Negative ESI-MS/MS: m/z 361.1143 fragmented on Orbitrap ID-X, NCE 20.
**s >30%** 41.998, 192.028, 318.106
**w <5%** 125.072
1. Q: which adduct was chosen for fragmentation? [M-H]-
2. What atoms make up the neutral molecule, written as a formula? C17H19FN4O2S
3. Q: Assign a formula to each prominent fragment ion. 192.028 C10H7FNS-, 41.998 CNO-
4. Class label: Thiophene carboxylic acids and derivatives
5. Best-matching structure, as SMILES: NC(=O)Nc1cc(-c2cccc(F)c2)sc1C(=O)NC1CCCNC1
